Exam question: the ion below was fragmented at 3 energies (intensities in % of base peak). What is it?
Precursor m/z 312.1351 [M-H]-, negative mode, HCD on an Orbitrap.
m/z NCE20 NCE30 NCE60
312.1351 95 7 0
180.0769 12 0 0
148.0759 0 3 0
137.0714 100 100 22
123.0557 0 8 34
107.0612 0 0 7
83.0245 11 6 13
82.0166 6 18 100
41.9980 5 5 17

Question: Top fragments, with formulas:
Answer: 180.0769 C8H10N3O2-, 137.0714 C7H9N2O-, 123.0557 C6H7N2O-, 41.9980 CNO-
Question: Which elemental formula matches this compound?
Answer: C17H19N3O3
Question: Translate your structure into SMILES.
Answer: Cc1ncn(CC(=O)NCC2COc3ccccc32)c(=O)c1C
